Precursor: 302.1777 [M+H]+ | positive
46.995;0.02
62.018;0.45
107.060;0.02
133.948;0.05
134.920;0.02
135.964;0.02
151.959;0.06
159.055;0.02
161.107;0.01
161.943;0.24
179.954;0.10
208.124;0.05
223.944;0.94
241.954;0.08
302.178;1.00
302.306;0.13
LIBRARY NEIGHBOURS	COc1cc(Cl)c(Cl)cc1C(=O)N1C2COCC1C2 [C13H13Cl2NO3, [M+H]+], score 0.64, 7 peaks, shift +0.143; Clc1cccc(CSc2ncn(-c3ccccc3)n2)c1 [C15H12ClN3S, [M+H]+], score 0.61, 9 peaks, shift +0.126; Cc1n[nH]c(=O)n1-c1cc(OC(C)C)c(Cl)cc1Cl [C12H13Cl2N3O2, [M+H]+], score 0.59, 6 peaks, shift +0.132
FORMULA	C16H20FN5
PRECURSOR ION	C16H21FN5+
FRAGMENTS	208.124 C11H15FN3+
SMILES	CCc1ncnc(N2CCC(CNc3ccccn3)C2)c1F
INSTRUMENT	Orbitrap ID-X
COLLISION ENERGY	NCE 20
